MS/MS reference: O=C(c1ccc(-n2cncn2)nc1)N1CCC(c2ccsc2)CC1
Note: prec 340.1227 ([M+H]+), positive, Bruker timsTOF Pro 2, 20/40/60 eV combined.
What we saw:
# ABUNDANT (>30%)
148.051 313.112 340.123 [C17H18N5OS+]
# LESS ABUNDANT (5-30%)
78.034 [C5H4N+] 97.011 [C5H5S+] 106.029 [C6H4NO+] 146.036 151.059 [C9H11S+] 166.069 [C9H12NS+] 173.047 [C8H5N4O+]
# LOW ABUNDANCE (<5%)
91.030 [C5H3N2+] 95.025 123.027 [C7H7S+] 149.050 168.085 [C9H14NS+] 194.064 [C10H12NOS+]
Ion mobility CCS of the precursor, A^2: 195.0
